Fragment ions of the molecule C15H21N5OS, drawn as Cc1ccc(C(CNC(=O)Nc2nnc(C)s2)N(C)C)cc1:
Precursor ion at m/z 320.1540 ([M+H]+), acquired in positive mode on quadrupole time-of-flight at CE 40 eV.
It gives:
72.0441:3, 75.0008:3, 91.0540:3 C7H7+, 99.0012:8 C3H3N2S+, 100.9807:3, 105.0701:5 C8H9+, 115.0545:9 C9H7+, 116.0278:22 C3H6N3S+, 117.0701:15 C9H9+, 119.0733:6, 134.0969:66 C9H12N+, 142.0072:79 C4H4N3OS+, 142.0655:100 C10H8N+, 144.0031:4, 160.0761:92 C10H10NO+
